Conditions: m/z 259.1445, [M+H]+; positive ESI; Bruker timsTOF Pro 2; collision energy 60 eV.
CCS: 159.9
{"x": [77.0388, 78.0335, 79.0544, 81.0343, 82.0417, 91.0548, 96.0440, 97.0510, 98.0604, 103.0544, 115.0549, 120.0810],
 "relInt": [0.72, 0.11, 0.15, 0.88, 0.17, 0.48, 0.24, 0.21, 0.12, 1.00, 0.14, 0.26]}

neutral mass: 258.1368
precursor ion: C15H19N2O2+
formula: C15H18N2O2
groups: amide, primary amine, benzene ring, furan
smiles: CN(Cc1ccco1)C(=O)C(N)Cc1ccccc1
